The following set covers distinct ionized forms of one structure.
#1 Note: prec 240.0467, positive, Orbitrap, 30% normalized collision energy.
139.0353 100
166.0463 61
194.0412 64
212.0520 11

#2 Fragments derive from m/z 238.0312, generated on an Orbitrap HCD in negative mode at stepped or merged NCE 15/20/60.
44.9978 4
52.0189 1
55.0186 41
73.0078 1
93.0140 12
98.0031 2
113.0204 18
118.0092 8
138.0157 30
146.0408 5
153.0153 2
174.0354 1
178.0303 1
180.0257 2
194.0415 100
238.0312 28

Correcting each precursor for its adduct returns 239.0394 from 240.0467 as [M+H]+; 239.0385 from 238.0312 as [M-H]-.
Formula: C11H7F2NO3
Fragments: from the [M-H]- precursor, 194.0415 C10H6F2NO-; 146.0408 C9H5FN-; 113.0204 C6H3F2-; 93.0140 C6H2F-; 44.9978 CHO2-
Smiles: O=C(O)Cc1coc(-c2ccc(F)c(F)c2)n1
